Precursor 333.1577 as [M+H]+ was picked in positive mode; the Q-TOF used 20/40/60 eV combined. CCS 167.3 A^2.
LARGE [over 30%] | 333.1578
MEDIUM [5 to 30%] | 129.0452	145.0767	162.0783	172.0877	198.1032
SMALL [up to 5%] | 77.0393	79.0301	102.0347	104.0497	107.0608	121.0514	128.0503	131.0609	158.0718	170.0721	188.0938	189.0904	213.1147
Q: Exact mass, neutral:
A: 332.1498
Q: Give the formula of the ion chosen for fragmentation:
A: C17H17N8+
Q: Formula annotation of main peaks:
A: 198.1032 C12H12N3+; 188.0938 C9H10N5+; 172.0877 C10H10N3+; 162.0783 C7H8N5+; 129.0452 C8H5N2+
Q: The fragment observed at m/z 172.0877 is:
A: C10H10N3+
Q: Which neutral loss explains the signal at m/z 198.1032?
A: C5H5N5
Q: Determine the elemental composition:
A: C17H16N8
Q: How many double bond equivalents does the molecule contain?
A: 14
Q: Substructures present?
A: aniline nitrogen, benzene ring, piperazine, pyrimidine
Q: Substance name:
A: 4-(4-{[1,2,4]triazolo[4,3-b]pyridazin-6-yl}piperazin-1-yl)quinazoline
Q: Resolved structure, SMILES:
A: c1ccc2c(N3CCN(c4ccc5nncn5n4)CC3)ncnc2c1
